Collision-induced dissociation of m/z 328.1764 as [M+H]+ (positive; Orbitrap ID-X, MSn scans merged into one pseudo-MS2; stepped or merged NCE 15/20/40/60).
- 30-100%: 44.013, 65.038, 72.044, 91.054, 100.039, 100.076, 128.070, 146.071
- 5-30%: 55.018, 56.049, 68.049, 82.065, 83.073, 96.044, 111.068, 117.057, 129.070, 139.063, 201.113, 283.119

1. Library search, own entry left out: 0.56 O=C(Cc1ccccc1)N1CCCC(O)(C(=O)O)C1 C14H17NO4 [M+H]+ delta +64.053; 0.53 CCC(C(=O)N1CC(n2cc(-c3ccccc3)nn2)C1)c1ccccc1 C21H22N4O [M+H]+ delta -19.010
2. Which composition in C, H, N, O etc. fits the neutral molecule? C17H21N5O2
3. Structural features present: amide, benzene ring
4. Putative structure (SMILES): CCNC(=O)CCC(=O)N1CC(n2cc(-c3ccccc3)nn2)C1
